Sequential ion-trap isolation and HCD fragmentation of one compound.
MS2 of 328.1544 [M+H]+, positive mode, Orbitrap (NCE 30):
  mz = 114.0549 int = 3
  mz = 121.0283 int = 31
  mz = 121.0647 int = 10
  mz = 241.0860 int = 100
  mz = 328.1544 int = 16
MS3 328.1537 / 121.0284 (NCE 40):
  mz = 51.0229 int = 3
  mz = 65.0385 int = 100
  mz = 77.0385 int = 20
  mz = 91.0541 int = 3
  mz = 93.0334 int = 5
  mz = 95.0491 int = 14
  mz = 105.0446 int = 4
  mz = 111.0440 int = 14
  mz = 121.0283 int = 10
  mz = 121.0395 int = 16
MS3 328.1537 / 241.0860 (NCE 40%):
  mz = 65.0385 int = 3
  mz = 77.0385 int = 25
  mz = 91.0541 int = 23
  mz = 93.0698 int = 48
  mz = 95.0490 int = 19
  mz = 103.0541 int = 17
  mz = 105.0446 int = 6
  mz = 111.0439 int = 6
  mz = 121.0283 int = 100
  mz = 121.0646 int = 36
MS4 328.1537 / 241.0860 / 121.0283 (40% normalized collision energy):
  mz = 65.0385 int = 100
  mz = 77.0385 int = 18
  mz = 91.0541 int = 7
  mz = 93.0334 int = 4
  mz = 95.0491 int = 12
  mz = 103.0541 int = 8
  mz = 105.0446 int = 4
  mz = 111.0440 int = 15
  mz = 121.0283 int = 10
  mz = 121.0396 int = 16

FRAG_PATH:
C19H22NO4+, minus C12H17NO2 gives C7H5O2+
C19H22NO4+, minus C4H9NO gives C15H13O3+, minus C8H8O gives C7H5O2+
Formula	C19H21NO4
Name	4-[4-(2-phenoxyethoxy)benzoyl]morpholine
Smiles	c1ccc(OCCOc2ccc(C(=O)N3CCOCC3)cc2)cc1
